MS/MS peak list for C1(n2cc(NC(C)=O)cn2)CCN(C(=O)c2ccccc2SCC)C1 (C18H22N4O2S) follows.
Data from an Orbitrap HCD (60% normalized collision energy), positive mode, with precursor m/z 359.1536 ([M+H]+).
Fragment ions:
> 30 %: 135.0257 [C8H7S+]	147.0256 [C9H7S+]
5–30 %: 91.0537	109.0100 [C6H5S+]	123.0257 [C7H7S+]	132.0563	137.0050 [C7H5OS+]	137.0413 [C8H9S+]
